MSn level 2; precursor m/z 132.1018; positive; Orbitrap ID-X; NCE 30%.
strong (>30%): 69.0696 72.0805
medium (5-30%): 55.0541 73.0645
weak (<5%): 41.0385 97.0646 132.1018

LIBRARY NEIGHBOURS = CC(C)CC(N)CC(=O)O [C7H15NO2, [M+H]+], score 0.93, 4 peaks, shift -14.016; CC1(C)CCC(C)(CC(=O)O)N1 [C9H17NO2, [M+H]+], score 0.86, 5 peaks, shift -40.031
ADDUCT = [M+H]+
CANDIDATE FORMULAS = C6H13NO2 (-0.8 ppm)
FORMULA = C6H13NO2
FRAGMENTS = 97.0646 C6H9O+, 73.0645 C4H9O+, 72.0805 C4H10N+, 69.0696 C5H9+, 55.0541 C4H7+
CLASS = Amino acids, peptides, and analogues
NAME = 3-amino-4-methylpentanoic acid
SMILES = CC(C)C(N)CC(=O)O
